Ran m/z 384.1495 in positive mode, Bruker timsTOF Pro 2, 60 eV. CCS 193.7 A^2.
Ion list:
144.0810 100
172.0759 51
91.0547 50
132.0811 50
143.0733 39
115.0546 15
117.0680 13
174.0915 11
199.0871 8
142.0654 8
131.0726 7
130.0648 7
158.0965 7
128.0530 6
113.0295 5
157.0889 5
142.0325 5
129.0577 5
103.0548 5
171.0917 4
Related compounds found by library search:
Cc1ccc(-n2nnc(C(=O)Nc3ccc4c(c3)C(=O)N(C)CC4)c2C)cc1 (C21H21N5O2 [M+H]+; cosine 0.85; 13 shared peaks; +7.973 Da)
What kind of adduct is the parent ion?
[M+H]+
Neutral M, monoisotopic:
383.1416
Elemental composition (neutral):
C19H21N5O2S
What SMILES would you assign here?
c1sc(C2COCCN2C(=O)c2nnn(-c3ccc(C)cc3)c2C)nc1C
